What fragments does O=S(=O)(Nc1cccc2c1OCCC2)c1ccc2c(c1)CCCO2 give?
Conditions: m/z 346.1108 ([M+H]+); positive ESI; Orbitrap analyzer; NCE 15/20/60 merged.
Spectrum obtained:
strong (>30%): 149.083 121.052
medium (5-30%): 134.060
weak (<5%): 93.057
